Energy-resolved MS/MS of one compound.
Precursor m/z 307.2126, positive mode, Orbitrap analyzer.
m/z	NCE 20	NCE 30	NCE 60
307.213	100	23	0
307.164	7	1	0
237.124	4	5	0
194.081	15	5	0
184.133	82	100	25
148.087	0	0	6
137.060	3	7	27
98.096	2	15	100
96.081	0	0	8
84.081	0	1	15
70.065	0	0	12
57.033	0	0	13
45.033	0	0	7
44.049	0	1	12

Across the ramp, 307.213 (C16H27N4O2+) is the base peak at the low end and 98.096 (C6H12N+) at the high end.
1. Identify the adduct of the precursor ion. [M+H]+
2. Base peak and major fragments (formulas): 184.133 C10H18NO2+, 137.060 C8H9O2+, 98.096 C6H12N+, 84.081 C5H10N+, 70.065 C4H8N+, 57.033 C3H5O+, 44.049 C2H6N+
3. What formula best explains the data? C16H26N4O2
4. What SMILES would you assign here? O1CCOC(CN2CCCC(N(C)c3ncc(C)cn3)C2)C1
